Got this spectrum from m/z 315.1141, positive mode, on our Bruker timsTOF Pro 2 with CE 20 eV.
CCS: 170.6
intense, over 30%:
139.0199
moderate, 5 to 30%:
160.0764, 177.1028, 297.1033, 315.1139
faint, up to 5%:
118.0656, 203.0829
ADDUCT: [M+H]+
NEUTRAL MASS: 314.1067
PRECURSOR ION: C17H16FN2O3+
FRAGMENTS: 297.1033 C17H14FN2O2+; 139.0199 C7H4FO2+; 118.0656 C8H8N+
FORMULA: C17H15FN2O3
GROUPS: amide; lactam; phenol; benzene ring; aryl fluoride
SMILES: O=C1CC(CNC(=O)c2ccc(O)cc2F)c2ccccc2N1
